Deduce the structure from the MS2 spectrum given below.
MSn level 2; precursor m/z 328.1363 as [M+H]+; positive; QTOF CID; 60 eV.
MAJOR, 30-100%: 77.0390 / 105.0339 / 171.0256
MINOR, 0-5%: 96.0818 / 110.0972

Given [M+H]+, one obtains M = 328.1363 - 1.0073 = 327.1290 Da.
Mass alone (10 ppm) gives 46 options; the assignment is C16H19F2NO4, error +2.5 ppm, RDBE 7.
The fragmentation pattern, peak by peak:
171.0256 C8H5F2O2+, loss of C8H15NO2
105.0339 C7H5O+, loss of C9H15F2NO3
77.0390 C6H5+, loss of C10H15F2NO4; phenyl
Q: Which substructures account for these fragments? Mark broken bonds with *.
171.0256 *Cc1cccc2c1OC(F)(F)O2
Confirmed: CC1CCC(C(=O)O)C(C)N1Cc1cccc2c1OC(F)(F)O2 (C16H19F2NO4).
